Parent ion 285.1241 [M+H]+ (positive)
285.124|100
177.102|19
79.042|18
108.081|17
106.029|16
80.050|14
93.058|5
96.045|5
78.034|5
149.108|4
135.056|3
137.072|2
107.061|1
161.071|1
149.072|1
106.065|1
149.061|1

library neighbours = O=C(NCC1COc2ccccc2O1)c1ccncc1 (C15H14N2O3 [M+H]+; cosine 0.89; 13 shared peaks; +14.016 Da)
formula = C16H16N2O3
name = N-[(2,3-dihydro-1,4-benzodioxin-2-yl)methyl]-N-methylpyridine-4-carboxamide
smiles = CN(CC1COc2ccccc2O1)C(=O)c1ccncc1
instrument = Bruker timsTOF Pro 2
collision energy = 20/40/60 eV combined
ccs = 162.9
